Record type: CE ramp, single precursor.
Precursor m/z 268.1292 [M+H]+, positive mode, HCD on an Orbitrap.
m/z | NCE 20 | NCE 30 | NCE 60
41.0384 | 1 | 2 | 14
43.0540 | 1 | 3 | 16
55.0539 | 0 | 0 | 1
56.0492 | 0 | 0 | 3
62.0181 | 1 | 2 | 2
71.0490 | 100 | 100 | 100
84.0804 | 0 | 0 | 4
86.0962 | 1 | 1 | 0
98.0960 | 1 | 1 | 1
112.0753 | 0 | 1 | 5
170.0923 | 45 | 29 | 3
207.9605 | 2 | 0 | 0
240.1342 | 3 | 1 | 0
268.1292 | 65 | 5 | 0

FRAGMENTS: 170.0923 C7H12N3O2+, 71.0490 C4H7O+, 43.0540 C3H7+, 41.0384 C3H5+
FORMULA: C12H17N3O4
SMILES: C(=O)(C1CCCO1)N1CCC(c2n[nH]c(=O)o2)CC1
